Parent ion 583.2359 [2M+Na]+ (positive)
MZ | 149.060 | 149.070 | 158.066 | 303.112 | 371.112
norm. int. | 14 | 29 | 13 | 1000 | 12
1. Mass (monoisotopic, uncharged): 280.1223
2. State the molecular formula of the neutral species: C14H17FN2O3
3. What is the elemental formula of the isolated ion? C28H34F2N4NaO6+
4. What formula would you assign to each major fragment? 303.112 C14H17FN2NaO3+
5. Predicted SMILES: NC(=O)C1CCCN(C(=O)COc2ccccc2F)C1
6. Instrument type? Bruker timsTOF Pro 2
7. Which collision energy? stepped 20/40/60 eV
8. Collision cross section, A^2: 227.1
